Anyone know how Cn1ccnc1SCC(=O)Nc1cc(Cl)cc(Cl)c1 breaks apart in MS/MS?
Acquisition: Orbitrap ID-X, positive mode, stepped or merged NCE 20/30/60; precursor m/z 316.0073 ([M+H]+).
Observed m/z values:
Big peaks, above 30% of base peak: 127.032 155.027 316.007 | Mid-size peaks, 5-30%: 82.052 83.060 95.060 113.016 114.024 | Small peaks, below 5%: 71.990 173.987 297.997
